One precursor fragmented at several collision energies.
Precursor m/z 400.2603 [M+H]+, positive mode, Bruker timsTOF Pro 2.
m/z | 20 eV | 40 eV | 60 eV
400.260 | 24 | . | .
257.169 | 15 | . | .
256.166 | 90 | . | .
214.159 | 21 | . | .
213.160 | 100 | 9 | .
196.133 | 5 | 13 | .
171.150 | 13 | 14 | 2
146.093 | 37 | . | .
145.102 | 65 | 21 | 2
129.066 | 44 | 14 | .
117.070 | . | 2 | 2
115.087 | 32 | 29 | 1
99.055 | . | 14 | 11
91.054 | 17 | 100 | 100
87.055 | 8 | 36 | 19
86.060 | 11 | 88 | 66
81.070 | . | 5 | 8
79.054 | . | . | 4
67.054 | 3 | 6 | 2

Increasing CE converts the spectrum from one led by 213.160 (C11H21N2O2+) to one led by 91.054 (C7H7+).
Fragment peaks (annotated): 256.166 C12H22N3O3+; 213.160 C11H21N2O2+; 196.133 C11H18NO2+; 171.150 C9H19N2O+; 145.102 C11H13+; 129.066 C5H9N2O2+; 115.087 C5H11N2O+; 99.055 C4H7N2O+. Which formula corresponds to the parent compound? C23H33N3O3. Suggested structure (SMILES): CC(=O)N1CCN(C(=O)NC(c2ccccc2)C2CCC2)CCC12CCOCC2.
